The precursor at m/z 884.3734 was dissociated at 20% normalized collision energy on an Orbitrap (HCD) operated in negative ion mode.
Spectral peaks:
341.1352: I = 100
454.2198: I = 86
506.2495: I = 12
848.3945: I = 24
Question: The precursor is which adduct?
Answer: [M+Cl]-
Question: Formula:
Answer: C42H51N13O7
Question: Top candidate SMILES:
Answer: CCn1nc(C)cc1C(=O)Nc1nc2cc(C(N)=O)cc(OC)c2n1CC=CCn1c(NC(=O)c2cc(C)nn2CC)nc2cc(C(N)=O)cc(OCCCN3CCOCC3)c21
Question: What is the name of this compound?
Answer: diABZI STING agonist-1
